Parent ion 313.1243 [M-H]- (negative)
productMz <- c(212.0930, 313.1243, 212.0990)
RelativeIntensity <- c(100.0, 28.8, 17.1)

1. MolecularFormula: C15H18N6S
2. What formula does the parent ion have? C15H17N6S-
3. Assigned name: 3-(propan-2-yl)-N-({3-[(1H-1,2,4-triazol-1-yl)methyl]phenyl}methyl)-1,2,4-thiadiazol-5-amine
4. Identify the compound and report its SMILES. s1nc(C(C)C)nc1NCc1cccc(Cn2cncn2)c1
5. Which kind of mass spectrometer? Bruker timsTOF Pro 2
6. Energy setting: 20/40/60 eV combined
7. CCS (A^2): 200.1
